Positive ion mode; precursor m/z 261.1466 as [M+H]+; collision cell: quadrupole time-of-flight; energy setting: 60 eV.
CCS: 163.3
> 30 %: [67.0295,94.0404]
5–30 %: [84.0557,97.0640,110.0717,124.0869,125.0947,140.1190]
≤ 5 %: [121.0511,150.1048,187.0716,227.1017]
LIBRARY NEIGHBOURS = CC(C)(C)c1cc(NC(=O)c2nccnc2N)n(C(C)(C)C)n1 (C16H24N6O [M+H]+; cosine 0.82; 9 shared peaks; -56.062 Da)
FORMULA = C12H16N6O
SMILES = n1[nH]c(NC(=O)c2nccnc2N)cc1C(C)(C)C
